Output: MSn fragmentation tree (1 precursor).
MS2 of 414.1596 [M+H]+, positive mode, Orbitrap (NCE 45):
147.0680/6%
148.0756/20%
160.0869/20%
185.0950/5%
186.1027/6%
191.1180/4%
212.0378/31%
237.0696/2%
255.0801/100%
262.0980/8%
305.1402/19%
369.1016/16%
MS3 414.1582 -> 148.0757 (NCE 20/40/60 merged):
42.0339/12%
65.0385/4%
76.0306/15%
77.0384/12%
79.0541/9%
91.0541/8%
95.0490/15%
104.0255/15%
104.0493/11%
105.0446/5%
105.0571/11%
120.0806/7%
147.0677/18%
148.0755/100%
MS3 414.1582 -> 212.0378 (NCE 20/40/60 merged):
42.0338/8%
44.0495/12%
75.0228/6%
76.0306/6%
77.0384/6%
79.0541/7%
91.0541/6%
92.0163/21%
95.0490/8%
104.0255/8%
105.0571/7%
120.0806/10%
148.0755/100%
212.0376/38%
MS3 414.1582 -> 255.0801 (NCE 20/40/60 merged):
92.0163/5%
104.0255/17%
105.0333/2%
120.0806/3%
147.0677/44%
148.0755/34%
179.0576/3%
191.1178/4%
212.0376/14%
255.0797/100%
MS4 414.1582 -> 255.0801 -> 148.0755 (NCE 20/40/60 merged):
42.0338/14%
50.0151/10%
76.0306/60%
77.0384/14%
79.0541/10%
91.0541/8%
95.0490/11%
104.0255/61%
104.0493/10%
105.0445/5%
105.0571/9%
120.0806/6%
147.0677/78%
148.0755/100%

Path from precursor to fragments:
C20H24N5O3S+ -(C11H14N4O2S)-> C9H10NO+
C20H24N5O3S+ -(C11H14N4)-> C9H10NO3S+
C20H24N5O3S+ -(C9H9N3)-> C11H15N2O3S+ -(C2H5NO2S)-> C9H10NO+
Question: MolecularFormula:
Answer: C20H23N5O3S
Question: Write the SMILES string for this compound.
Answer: Cc1cc(-c2cccnc2)nn1CCNC(=O)c1ccc(S(=O)(=O)N(C)C)cc1
